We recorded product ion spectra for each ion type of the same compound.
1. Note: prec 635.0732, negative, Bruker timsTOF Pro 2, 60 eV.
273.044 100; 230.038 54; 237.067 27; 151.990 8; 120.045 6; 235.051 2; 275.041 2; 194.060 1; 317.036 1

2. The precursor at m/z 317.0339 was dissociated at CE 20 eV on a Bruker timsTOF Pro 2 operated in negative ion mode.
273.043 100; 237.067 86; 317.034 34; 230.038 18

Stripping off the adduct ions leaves 318.0402 from 635.0732 as [2M-H]-; 318.0412 from 317.0339 as [M-H]-.
1. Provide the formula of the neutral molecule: C15H11ClN2O4
2. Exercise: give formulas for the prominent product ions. from the [M-H]- precursor, 273.043 C14H10ClN2O2-; 237.067 C14H9N2O2-; 230.038 C13H9ClNO-
3. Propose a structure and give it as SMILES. OC(=O)c1cc(NC(=O)c2cccc(C(N)=O)c2)ccc1Cl
4. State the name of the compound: 5-(3-carbamoylbenzamido)-2-chlorobenzoic acid
